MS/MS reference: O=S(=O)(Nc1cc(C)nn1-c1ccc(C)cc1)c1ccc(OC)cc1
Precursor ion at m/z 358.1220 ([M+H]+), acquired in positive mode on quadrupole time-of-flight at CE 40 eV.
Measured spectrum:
Major: m/z 186.1033 [C11H12N3+]; 187.1105
Moderate: m/z 106.0658; 144.0814; 145.0767; 159.0925 [C10H11N2+]; 169.0766 [C11H9N2+]; 170.0838; 172.0876 [C10H10N3+]
Minor: m/z 77.0387 [C6H5+]; 107.0500 [C7H7O+]; 146.0843
